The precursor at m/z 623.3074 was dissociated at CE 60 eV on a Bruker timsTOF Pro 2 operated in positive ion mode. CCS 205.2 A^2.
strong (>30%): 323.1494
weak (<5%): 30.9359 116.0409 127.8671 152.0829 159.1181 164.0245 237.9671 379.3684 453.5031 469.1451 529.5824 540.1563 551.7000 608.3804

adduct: [2M+Na]+
formula: C16H20N4O2
smiles: c1(C(=O)N2CC3CCCC3(N)C2)occc1-c1cnn(C)c1
name: 2-[3-(1-methyl-1H-pyrazol-4-yl)furan-2-carbonyl]-octahydrocyclopenta[c]pyrrol-3a-amine
